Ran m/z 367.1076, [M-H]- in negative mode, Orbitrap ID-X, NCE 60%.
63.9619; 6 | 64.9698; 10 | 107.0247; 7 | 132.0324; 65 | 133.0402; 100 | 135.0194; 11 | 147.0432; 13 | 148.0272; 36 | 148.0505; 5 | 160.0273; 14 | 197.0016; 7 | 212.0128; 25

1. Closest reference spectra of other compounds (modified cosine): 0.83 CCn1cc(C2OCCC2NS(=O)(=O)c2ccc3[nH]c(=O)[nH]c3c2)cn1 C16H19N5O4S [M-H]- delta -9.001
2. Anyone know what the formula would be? C15H20N4O5S
3. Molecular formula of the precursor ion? C15H19N4O5S-
4. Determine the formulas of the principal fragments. 212.0128 C7H6N3O3S-; 133.0402 C7H5N2O-; 132.0324 C7H4N2O-
5. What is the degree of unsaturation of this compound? 8
6. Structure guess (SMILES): CC(NS(=O)(=O)c1ccc2[nH]c(=O)c(=O)[nH]c2c1)C(=O)NC(C)(C)C
7. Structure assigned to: N-tert-butyl-2-(2,3-dioxo-1,2,3,4-tetrahydroquinoxaline-6-sulfonamido)propanamide
